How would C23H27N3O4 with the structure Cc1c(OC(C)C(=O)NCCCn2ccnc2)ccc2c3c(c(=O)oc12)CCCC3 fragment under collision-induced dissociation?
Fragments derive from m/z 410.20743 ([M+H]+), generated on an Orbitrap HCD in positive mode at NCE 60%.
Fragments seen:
strong (>30%): 113.08348 112.07568
medium (5-30%): 257.11707 57.05729 229.12239
weak (<5%): 84.04435 95.06033 82.05249 85.05219
